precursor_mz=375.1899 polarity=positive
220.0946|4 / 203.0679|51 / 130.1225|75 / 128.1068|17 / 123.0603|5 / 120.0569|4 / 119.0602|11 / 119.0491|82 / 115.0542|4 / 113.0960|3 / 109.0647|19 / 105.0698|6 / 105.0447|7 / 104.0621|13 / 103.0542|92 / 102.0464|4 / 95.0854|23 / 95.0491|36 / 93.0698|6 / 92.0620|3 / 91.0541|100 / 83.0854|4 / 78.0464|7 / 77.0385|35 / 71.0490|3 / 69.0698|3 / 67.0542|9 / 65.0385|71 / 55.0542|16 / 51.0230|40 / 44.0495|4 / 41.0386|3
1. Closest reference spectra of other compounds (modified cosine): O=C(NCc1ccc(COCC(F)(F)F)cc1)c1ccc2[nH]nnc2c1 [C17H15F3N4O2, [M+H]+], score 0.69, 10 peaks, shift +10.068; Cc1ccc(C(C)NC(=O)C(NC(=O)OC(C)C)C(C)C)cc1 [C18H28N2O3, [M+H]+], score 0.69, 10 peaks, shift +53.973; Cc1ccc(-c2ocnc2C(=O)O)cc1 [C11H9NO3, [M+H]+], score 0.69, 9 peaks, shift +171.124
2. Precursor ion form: [M+H]+
3. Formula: C18H25F3N2O3
4. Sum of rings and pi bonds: 6
5. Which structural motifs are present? urea, benzene ring, trifluoromethyl
6. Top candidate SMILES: CC(CC1CCOC1)NC(=O)NCc1ccc(COCC(F)(F)F)cc1
7. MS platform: Orbitrap ID-X, MSn scans merged into one pseudo-MS2
8. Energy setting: NCE 20/30/40/60 merged
